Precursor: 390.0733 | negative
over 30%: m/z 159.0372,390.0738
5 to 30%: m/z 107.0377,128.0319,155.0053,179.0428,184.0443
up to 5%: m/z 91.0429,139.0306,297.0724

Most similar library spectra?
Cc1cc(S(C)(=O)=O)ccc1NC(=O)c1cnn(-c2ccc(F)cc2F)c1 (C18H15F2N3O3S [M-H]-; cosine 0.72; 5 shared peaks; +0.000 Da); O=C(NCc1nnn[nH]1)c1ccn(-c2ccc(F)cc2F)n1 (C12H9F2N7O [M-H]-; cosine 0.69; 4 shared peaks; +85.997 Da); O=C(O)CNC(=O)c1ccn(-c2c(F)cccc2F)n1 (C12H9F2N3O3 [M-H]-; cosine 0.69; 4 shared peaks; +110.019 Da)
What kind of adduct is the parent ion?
[M-H]-
Candidate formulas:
C18H15F2N3O3S (+0.9 ppm), C13H18N3O9P (+6.4 ppm), C22H15FNO3P (+8.2 ppm); 169 CHNOPSFCl formulas within 10 ppm
Which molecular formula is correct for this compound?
C18H15F2N3O3S
Q: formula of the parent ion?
C18H14F2N3O3S-
Fragment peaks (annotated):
184.0443 C8H10NO2S-; 179.0428 C9H5F2N2-; 91.0429 C6H5N-
For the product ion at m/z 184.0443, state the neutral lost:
C10H4F2N2O
Total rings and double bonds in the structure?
12
Can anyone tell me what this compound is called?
1-(2,4-difluorophenyl)-N-[4-(ethanesulfonyl)phenyl]-1H-pyrazole-4-carboxamide
What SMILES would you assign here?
CCS(=O)(=O)c1ccc(NC(=O)c2cnn(-c3ccc(F)cc3F)c2)cc1
Instrument:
Bruker timsTOF Pro 2
Which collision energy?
stepped 20/40/60 eV
CCS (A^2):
195.8
